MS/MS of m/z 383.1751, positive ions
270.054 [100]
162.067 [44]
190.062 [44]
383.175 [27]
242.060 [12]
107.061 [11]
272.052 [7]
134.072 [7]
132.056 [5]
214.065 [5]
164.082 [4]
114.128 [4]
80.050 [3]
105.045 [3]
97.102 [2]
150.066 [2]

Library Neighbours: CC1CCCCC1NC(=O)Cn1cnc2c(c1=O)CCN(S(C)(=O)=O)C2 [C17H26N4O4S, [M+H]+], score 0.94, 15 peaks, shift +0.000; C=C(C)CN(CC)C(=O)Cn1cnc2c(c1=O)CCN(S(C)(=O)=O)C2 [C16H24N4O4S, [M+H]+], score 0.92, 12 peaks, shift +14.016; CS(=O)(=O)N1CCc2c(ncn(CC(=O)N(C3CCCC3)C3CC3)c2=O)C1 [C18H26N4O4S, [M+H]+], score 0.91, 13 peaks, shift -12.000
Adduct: [M+H]+
Candidate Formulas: C17H32ClO5P (+0.6 ppm), C17H26N4O4S (+0.9 ppm), C18H22N8S (-2.6 ppm), C15H28F5O3P (-4.7 ppm); 89 CHNOPSFCl formulas within 10 ppm
Formula: C17H26N4O4S
Smiles: CC1CCC(NC(=O)Cn2cnc3c(c2=O)CCN(S(C)(=O)=O)C3)CC1
Instrument: Bruker timsTOF Pro 2
Collision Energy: stepped 20/40/60 eV
Ccs: 201.0
